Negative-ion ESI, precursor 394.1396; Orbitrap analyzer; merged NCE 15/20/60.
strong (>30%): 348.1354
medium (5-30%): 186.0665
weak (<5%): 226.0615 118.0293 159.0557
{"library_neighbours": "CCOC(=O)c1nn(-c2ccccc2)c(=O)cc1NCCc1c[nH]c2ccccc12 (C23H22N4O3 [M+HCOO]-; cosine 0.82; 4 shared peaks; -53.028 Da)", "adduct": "[M+HCOO]-", "formula": "C20H19N3O3", "neutral_losses": "CH2O2 (formic acid from the adduct) to 348.1354", "smiles": "COc1ccccc1CCC(=O)Nc1cnc(-c2cccc(O)c2)nc1"}
